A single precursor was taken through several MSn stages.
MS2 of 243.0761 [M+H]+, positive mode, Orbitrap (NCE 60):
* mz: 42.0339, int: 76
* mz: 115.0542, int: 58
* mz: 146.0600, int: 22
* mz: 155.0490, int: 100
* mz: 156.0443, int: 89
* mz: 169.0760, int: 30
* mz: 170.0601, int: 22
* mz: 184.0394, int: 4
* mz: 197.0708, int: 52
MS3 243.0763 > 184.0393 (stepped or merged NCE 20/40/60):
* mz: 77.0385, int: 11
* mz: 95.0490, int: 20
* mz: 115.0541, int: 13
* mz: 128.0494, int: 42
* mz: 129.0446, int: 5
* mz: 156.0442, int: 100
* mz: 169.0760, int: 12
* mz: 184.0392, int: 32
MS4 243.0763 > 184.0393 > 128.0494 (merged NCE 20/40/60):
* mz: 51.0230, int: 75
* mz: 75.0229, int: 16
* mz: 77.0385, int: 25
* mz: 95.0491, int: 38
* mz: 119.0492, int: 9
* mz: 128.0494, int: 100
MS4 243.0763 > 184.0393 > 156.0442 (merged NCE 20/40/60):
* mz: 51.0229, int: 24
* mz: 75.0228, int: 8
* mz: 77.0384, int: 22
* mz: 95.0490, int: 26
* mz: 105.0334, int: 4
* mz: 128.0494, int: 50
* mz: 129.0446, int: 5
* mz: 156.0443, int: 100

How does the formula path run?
C13H11N2O3+ -(C2H5NO)-> C11H6NO2+ -(C2O2)-> C9H6N+
C13H11N2O3+ -(C2H5NO)-> C11H6NO2+ -(CO)-> C10H6NO+
Which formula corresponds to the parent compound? C13H10N2O3. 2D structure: Cn1cc(C(=O)O)c(-c2coc3ccccc23)n1.
